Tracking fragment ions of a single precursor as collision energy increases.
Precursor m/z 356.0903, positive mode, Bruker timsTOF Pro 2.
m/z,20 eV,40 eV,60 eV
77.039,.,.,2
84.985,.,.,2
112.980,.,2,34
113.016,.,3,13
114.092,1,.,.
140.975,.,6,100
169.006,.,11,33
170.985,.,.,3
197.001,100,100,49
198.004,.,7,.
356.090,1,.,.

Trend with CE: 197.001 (C9H6ClO3+) dominant early, 140.975 (C6H2ClO2+) dominant late.
Q: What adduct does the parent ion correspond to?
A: [M+H]+
Q: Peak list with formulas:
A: 197.001 C9H6ClO3+, 169.006 C8H6ClO2+, 140.975 C6H2ClO2+, 113.016 C6H6Cl+, 112.980 C5H2ClO+
Q: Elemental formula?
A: C16H18ClNO6
Q: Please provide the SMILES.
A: O=C(c1cc(Cl)c2c(c1)OCCO2)N(CC(=O)O)C1CCOCC1
